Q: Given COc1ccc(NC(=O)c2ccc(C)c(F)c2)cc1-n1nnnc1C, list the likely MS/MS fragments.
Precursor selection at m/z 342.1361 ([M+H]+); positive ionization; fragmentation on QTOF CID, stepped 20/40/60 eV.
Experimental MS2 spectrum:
137.040 999 C8H6FO+
109.045 694 C7H6F+
296.120 208
283.112 177
83.029 127
314.130 84
179.082 71
342.137 68 C17H17FN5O2+
176.082 47
281.096 46
164.059 29
161.071 27
299.117 25
146.071 23
131.061 22
148.063 21
CCS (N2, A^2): 189.4
